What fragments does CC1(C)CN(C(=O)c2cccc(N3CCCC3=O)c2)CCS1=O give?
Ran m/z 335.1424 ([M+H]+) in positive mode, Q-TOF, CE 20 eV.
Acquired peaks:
130.0695|40 C6H12NS+
188.0714|100 C11H10NO2+
206.0826|4
259.1445|50 C15H19N2O2+
317.1324|28 C17H21N2O2S+
335.1428|41 C17H23N2O3S+
